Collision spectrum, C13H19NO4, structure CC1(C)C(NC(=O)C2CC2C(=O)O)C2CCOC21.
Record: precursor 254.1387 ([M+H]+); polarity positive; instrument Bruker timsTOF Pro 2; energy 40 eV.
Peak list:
- +++ 30-100%: 69.070, 77.038, 79.054, 83.049, 91.054, 95.086, 97.065, 107.086, 125.097
- ++ 5-30%: 69.035, 70.065, 81.071, 93.070, 105.070, 112.040, 113.023
- + 0-5%: 65.039, 83.086, 92.063
Collision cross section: 162.4
